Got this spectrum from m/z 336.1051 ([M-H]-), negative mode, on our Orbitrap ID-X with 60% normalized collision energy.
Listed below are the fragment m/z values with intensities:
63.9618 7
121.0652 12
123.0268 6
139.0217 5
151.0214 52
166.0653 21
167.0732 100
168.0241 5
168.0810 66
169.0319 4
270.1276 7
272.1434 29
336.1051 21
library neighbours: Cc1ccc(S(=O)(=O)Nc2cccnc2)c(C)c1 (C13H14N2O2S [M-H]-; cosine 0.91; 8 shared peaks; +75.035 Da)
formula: C20H19NO2S
smiles: Cc1ccc(S(=O)(=O)Nc2ccc(-c3ccccc3)cc2)c(C)c1
